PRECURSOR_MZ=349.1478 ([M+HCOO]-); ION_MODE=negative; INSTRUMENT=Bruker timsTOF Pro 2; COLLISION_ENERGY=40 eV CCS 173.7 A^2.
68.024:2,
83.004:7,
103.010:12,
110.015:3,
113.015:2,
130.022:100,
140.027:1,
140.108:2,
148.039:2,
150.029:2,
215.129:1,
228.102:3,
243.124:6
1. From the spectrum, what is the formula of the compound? C13H19F3N4O
2. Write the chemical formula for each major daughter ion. 243.124 C13H15N4O-; 130.022 C4H2F2N3-; 110.015 C4HFN3-
3. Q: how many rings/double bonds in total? 5
4. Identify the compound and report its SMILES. CC1(C)C(C(=O)NCC(n2cncn2)C(F)(F)F)C1(C)C
